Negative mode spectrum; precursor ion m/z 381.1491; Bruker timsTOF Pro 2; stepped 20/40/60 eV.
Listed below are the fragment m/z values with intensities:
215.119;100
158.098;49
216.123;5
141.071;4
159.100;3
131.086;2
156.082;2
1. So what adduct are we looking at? [M+HCOO]-
2. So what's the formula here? C17H24N2O3S
3. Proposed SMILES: CCS(=O)(=O)CCN(C)C(=O)NCC1C2Cc3ccccc3C12
